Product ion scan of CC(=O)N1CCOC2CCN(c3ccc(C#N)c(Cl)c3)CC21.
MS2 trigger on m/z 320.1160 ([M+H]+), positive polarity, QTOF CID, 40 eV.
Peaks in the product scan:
1) 74.0608|4 C3H8NO+
2) 82.0660|4 C5H8N+
3) 86.0610|13 C4H8NO+
4) 100.0766|34 C5H10NO+
5) 112.0768|5 C6H10NO+
6) 114.0924|47 C6H12NO+
7) 126.0923|5 C7H12NO+
8) 163.0066|33 C8H4ClN2+
9) 165.0225|73 C8H6ClN2+
10) 181.0773|12
11) 182.0848|22
12) 189.0225|5 C10H6ClN2+
13) 191.0383|10 C10H8ClN2+
14) 202.0301|7
15) 205.0535|42 C11H10ClN2+
16) 215.0374|9 C12H8ClN2+
17) 217.0537|100 C12H10ClN2+
18) 219.0690|9 C12H12ClN2+
19) 233.0720|5
20) 278.1065|37 C14H17ClN3O+
Ion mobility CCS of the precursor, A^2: 174.7
